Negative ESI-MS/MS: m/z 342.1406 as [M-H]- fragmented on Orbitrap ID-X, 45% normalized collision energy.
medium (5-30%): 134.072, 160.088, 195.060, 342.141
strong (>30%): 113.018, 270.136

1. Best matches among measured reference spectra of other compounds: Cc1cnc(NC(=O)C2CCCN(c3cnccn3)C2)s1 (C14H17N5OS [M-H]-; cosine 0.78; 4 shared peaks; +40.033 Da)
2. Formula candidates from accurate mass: C14H22FN5O2S (+0.2 ppm), C14H28ClFNO3P (-0.2 ppm), C9H23ClFN9S (+2.6 ppm), C17H21N5OS (+3.5 ppm); 23 CHNOPSFCl formulas within 5 ppm
3. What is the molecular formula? C17H21N5OS
4. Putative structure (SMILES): Cc1csc(NC(=O)C2CCCN(c3cc4c(nn3)CCC4)C2)n1
5. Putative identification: 1-{5H,6H,7H-cyclopenta[c]pyridazin-3-yl}-N-(4-methyl-1,3-thiazol-2-yl)piperidine-3-carboxamide
